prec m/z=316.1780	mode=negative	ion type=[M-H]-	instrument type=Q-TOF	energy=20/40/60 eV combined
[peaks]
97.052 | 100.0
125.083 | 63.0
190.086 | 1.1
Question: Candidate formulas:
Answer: C16H23N5O2 (+0.3 ppm), C15H27NO6 (+4.5 ppm), C15H28ClN3O2 (-5.4 ppm), C14H22F3N5 (+8.0 ppm), C16H28FNO2S (+8.8 ppm); 14 CHNOPSFCl formulas within 10 ppm
Question: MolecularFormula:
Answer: C16H23N5O2
Question: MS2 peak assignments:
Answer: 125.083 C5H9N4-, 97.052 C3H5N4-
Question: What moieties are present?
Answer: alcohol; urea; benzene ring
Question: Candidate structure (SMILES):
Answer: CCn1nc(C)nc1NC(=O)NC(CCCO)c1ccccc1
